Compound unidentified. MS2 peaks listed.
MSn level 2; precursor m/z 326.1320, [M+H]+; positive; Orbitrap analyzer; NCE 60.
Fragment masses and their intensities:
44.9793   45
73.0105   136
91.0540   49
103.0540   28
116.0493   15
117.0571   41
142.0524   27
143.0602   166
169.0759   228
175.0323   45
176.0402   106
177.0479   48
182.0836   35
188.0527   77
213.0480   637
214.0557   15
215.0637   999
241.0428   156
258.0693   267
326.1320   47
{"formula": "C18H19N3OS", "smiles": "Cc1c(C(=O)NC2CCCC2)sc2nc(-c3ccccc3)cn12", "name": "N-cyclopentyl-3-methyl-6-phenylimidazo[2,1-b][1,3]thiazole-2-carboxamide"}
